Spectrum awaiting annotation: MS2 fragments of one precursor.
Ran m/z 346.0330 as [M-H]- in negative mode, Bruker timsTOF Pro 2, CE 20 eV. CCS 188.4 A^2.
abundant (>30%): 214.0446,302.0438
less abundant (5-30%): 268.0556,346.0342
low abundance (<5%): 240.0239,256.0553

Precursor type [M-H]-; M(neutral) = 346.0330 + 1.0073 = 347.0403 Da.
Mass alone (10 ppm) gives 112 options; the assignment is C15H13N3O3S2, error +1.3 ppm, RDBE 11.
MS2 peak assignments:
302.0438 C14H12N3OS2-, loss of carbon dioxide (CO2)
256.0553 C13H10N3OS-, loss of C2H2O2S
214.0446 C11H8N3S-, loss of C4H4O3S
Bond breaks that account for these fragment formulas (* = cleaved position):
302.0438 *CSCC(=O)Nc1ccc(-c2cn3ccsc3n2)cc1
256.0553 *CC(=O)Nc1ccc(-c2cn3ccsc3n2)cc1
214.0446 *Nc1ccc(-c2cn3ccsc3n2)cc1
Compound: O=C(O)CSCC(=O)Nc1ccc(-c2cn3ccsc3n2)cc1; Formula: C15H13N3O3S2
